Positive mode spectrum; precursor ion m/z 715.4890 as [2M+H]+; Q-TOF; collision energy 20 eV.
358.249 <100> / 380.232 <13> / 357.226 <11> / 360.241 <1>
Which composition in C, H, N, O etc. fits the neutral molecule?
C21H31N3O2
Precursor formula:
C42H63N6O4+
For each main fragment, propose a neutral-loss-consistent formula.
358.249 C21H32N3O2+
